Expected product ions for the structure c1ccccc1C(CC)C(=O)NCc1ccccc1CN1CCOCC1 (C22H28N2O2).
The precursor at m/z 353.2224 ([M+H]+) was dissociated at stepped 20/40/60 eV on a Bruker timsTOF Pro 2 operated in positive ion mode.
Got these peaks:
intense (30-100%): 353.223 [C22H29N2O2+] 120.082 [C8H10N+] 91.055 [C7H7+]
moderate (5-30%): 266.154 [C18H20NO+] 190.123 [C12H16NO+] 119.086 [C9H11+] 105.070 [C8H9+] 93.070 [C7H9+]
faint (0-5%): 118.066 [C8H8N+] 77.039 [C6H5+]
